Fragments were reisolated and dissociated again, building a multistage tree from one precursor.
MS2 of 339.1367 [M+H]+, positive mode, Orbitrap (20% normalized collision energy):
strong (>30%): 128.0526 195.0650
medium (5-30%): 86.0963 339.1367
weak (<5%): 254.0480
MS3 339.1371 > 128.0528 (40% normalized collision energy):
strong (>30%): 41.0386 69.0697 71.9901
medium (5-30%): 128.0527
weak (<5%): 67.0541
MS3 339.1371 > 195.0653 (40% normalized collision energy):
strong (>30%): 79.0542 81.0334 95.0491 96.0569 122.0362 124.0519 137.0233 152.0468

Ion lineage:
C16H23N2O4S+ -(C10H13NO4)-> C6H10NS+
C16H23N2O4S+ -(C6H12N2S)-> C10H11O4+
Chemical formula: C16H22N2O4S
Which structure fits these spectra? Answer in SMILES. COc1cc(C(=O)NC(=S)N2CCCCC2)cc(OC)c1OC
